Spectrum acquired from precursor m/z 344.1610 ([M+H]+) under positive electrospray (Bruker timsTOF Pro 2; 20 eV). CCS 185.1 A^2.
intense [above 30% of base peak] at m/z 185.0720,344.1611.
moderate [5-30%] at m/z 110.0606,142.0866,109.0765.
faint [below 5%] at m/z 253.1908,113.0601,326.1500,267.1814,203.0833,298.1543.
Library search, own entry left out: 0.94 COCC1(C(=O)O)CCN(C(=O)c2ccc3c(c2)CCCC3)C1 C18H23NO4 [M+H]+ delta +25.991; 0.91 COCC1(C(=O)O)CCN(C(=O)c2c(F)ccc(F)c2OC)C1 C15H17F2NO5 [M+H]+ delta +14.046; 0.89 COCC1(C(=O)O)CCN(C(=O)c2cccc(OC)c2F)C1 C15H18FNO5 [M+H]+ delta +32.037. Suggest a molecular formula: C18H21N3O4. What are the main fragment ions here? 185.0720 C11H9N2O+, 142.0866 C7H12NO2+, 110.0606 C6H8NO+. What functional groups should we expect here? carboxylic acid, amide, methoxy, benzene ring, pyrrolidine. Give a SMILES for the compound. c1cc2nc(C)c(C)nc2cc1C(=O)N1CCC(COC)(C(=O)O)C1.
